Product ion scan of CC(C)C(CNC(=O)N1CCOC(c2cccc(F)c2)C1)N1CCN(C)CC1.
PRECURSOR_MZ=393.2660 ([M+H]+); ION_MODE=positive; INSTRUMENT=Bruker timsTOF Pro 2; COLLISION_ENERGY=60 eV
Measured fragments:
70.0287 ... 0.95 <C3H4NO+>; 72.0444 ... 0.36 <C3H6NO+>; 99.0920 ... 0.20 <C5H11N2+>; 101.1078 ... 1.00 <C5H13N2+>; 109.0454 ... 0.34 <C7H6F+>;
137.0635 ... 0.17 <C8H8FN+>; 138.0717 ... 0.24 <C8H9FN+>; 146.0404 ... 0.19 <C9H5FN+>; 147.0607 ... 0.19 <C10H8F+>; 164.0875 ... 0.29 <C10H11FN+>;
182.0978 ... 0.47 <C10H13FNO+>; 208.0771 ... 0.43 <C11H11FNO2+>
Collision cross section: 198.3
